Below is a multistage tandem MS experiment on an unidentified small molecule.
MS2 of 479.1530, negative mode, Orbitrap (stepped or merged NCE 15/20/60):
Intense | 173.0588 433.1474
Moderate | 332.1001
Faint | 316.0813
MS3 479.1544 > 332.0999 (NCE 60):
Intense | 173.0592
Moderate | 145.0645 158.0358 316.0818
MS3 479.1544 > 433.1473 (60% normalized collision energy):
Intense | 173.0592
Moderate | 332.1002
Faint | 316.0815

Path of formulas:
C22H22F3N4O5- -(CH2O2)-> C21H20F3N4O3-
ADDUCT	[M+HCOO]-
FORMULA	C21H21F3N4O3
SMILES	Cc1nc2ccc(NCc3cccc(C(F)(F)F)c3)cc2n(CCNC(=O)CO)c1=O
